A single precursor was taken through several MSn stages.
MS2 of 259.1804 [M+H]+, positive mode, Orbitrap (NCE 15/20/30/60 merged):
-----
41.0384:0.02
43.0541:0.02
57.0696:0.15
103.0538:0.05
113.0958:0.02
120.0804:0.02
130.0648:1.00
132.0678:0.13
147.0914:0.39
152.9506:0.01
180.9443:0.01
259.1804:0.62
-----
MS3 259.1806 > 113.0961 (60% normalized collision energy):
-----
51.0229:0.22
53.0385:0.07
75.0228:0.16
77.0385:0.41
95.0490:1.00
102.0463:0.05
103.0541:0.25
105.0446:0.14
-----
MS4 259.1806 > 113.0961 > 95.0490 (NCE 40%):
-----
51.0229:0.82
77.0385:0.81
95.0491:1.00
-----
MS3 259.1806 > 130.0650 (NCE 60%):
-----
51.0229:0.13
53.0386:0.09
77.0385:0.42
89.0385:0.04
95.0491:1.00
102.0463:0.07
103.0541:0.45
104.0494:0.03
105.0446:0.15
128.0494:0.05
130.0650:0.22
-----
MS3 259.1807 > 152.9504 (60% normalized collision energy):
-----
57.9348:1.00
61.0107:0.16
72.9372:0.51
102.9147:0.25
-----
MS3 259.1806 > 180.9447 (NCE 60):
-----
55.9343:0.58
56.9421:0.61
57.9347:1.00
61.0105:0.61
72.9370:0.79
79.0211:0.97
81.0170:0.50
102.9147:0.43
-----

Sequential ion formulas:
C16H23N2O+ -(C9H10N2)-> C7H13O+ -(CH6)-> C6H7O+
C16H23N2O+ -(C7H15NO)-> C9H8N+
formula	C16H22N2O
smiles	Cc1[nH]c2ccccc2c1NC(=O)CCC(C)(C)C
